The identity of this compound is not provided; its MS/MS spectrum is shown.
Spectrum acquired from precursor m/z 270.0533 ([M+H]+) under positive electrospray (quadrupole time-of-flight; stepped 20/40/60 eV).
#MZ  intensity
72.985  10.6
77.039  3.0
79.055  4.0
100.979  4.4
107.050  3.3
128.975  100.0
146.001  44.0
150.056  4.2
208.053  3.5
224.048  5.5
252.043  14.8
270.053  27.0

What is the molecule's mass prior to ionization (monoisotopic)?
269.0455
Which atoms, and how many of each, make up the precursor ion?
C12H13ClNO4+
Write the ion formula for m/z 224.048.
C11H11ClNO2+
Neutral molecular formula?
C12H12ClNO4
Rings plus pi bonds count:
7
Can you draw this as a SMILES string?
O=C(O)C1CC2CCC1N2C(=O)c1ccc(Cl)o1
